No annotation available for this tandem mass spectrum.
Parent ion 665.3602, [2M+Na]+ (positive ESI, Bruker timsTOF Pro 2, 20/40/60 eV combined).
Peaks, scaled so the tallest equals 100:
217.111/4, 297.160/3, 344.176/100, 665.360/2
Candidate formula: C17H24FN3O2
Structure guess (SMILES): CC1(NC(=O)NC2CCCN(c3ccccc3F)C2)CCOC1
